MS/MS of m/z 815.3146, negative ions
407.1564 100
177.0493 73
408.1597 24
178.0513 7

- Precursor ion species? [2M-H]-
- Molecule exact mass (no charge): 408.1620
- Suggest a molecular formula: C22H24N4O2S
- What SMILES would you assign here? CCc1ccc2nc(NC(=O)NCC3CC(=O)N(Cc4ccccc4)C3)sc2c1
- Instrument: Bruker timsTOF Pro 2
- Which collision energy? 20/40/60 eV combined
- Collision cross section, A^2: 280.7
